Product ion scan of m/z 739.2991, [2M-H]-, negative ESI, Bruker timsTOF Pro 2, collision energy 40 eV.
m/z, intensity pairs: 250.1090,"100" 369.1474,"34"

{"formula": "C20H22N2O5", "smiles": "C(C(=O)N1CCc2cc(OC)c(OC)cc2C1CC(=O)O)c1cccnc1"}
